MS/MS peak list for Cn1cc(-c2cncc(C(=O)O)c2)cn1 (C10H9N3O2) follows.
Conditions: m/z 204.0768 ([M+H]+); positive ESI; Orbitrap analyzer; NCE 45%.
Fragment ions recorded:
- tall: 117.057, 158.071 [C9H8N3+], 160.087 [C9H10N3+], 176.082 [C9H10N3O+], 204.077 [C10H10N3O2+]
- medium: 104.049, 118.052, 119.060, 130.065, 131.060, 133.076
